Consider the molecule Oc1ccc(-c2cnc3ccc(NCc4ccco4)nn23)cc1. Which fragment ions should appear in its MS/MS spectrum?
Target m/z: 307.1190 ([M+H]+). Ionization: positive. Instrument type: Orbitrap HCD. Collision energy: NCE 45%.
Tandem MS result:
S, above 30% of base peak:
81.033	226.085	227.093
M, 5-30%:
134.060	199.074	212.082	279.124	307.119
